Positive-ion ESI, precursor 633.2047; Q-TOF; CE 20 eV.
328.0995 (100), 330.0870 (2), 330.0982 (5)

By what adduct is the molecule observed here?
[2M+Na]+
Which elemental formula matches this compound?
C16H19NO3S
Index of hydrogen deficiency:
8
